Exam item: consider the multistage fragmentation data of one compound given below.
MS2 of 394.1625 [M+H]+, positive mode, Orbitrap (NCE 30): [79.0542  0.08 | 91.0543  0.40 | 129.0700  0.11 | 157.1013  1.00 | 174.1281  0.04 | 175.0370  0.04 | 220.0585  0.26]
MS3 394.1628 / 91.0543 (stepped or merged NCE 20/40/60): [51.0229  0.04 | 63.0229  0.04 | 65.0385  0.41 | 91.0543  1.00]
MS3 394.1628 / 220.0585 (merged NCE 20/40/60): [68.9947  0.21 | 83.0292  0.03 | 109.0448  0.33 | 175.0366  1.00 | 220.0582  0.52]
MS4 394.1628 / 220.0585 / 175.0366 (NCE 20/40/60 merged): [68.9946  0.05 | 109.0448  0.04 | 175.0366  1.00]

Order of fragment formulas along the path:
C21H23F3NO3+, minus C14H16F3NO3 gives C7H7+
C21H23F3NO3+, minus C12H14O gives C9H9F3NO2+, minus CH3NO gives C8H6F3O+
Formula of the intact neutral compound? C21H22F3NO3. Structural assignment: O=C(Cc1ccc(OC(F)(F)F)cc1)NC1CCC(O)(c2ccccc2)CC1.
